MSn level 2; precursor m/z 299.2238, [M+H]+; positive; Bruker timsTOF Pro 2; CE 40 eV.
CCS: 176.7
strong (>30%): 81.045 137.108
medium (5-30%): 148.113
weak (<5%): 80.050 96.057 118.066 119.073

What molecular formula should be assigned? C18H26N4. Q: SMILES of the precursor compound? CC(C)Cn1cc(CN2CC(C)CC2c2cccnc2)cn1. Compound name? 3-(4-methyl-1-{[1-(2-methylpropyl)-1H-pyrazol-4-yl]methyl}pyrrolidin-2-yl)pyridine.
